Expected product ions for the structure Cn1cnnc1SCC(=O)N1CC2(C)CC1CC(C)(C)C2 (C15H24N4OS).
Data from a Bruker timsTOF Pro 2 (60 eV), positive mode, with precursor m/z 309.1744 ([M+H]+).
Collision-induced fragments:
79.0543 (22), 81.0700 (76), 84.0558 (82), 93.0699 (20), 95.0858 (100), 96.0831 (41), 102.0014 (17), 107.0860 (25), 128.0283 (100), 137.1328 (28), 156.0231 (44), 166.1603 (19)
CCS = 173.2
